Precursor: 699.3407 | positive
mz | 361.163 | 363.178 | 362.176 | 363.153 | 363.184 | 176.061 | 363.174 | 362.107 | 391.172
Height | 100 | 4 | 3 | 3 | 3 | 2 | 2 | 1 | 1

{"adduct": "[2M+Na]+", "formula": "C19H22N4O2", "rdbe": "11", "smiles": "COc1cc(C#N)ccc1Cn1nc(C)c(C2CCCC(=O)N2)c1C", "instrument": "Bruker timsTOF Pro 2", "collision_energy": "20 eV", "ccs": "263.1"}
